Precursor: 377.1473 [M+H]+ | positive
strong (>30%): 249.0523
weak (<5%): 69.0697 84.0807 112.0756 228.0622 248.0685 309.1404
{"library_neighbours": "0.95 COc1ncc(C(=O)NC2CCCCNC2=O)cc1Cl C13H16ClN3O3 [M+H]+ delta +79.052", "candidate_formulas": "C20H19F3N2O2 (+0.4 ppm), C22H23ClF2O (-1.4 ppm), C14H24N4O6S (-4.3 ppm); 55 CHNOPSFCl formulas within 5 ppm", "formula": "C20H19F3N2O2", "smiles": "O=C(NC1CCCCNC1=O)c1ccccc1-c1ccc(C(F)(F)F)cc1", "instrument": "Orbitrap ID-X", "collision_energy": "30% (normalized)"}
